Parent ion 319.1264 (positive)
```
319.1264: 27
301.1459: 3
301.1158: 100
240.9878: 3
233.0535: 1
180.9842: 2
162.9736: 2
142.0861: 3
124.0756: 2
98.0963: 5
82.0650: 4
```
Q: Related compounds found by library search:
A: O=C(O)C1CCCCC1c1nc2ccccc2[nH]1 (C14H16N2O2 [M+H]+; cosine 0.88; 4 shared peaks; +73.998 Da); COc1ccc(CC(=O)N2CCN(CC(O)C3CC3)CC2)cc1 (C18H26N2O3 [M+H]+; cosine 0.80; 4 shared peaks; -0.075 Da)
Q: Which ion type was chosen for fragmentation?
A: [M+H]+
Q: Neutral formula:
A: C14H17F3N2O3
Q: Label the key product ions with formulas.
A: 301.1158 C14H16F3N2O2+, 142.0861 C7H12NO2+, 98.0963 C6H12N+, 82.0650 C5H8N+
Q: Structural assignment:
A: C1CC(C)(O)CCN1C(=O)Nc1ccc(OC(F)(F)F)cc1
Q: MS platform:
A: Orbitrap ID-X
Q: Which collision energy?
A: NCE 15
